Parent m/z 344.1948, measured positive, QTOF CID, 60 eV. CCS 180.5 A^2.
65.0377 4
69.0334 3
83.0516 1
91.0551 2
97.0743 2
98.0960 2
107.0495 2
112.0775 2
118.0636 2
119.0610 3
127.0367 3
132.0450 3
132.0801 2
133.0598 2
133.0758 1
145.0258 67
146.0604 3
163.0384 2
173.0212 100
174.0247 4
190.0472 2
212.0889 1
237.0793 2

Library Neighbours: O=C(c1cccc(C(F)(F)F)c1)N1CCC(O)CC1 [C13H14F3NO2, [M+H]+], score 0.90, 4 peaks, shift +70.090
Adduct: [M+H]+
Candidate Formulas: C12H30FN5OS2 (-0.2 ppm), C17H24F3N3O (+1.1 ppm), C13H26N7O2P (-3.0 ppm), C20H23F2N3 (+4.4 ppm), C14H28F3N3OS (-8.7 ppm); 37 CHNOPSFCl formulas within 10 ppm
Formula: C17H24F3N3O
Fragments: 173.0212 C8H4F3O+; 145.0258 C7H4F3+; 65.0377 C5H5+
Groups: amide; tertiary amine; benzene ring; piperazine; trifluoromethyl
Smiles: C1CN(CC(C)CNC(=O)c2cccc(C(F)(F)F)c2)CCN1C
Name: N-[2-methyl-3-(4-methylpiperazin-1-yl)propyl]-3-(trifluoromethyl)benzamide
